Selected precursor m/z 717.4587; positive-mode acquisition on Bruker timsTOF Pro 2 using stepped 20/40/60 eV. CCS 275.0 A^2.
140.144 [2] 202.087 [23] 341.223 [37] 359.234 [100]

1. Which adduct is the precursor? [2M+H]+
2. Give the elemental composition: C21H30N2O3
3. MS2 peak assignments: 359.234 C21H31N2O3+; 341.223 C21H29N2O2+; 202.087 C12H12NO2+
4. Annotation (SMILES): O=C(NCC1(CCO)CCCCC1)c1cccc(CN2CCCC2=O)c1
